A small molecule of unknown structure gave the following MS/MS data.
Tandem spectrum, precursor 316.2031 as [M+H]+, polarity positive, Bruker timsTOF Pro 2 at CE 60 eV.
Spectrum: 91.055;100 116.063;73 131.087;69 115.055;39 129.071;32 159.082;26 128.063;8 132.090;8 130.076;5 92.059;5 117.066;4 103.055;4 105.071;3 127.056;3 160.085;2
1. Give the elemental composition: C18H25N3O2
2. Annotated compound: 3-methyl-1-[1-(7-methyl-2,3-dihydro-1H-indene-4-carbonyl)piperidin-4-yl]urea
3. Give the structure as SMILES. CNC(=O)NC1CCN(C(=O)c2ccc(C)c3c2CCC3)CC1
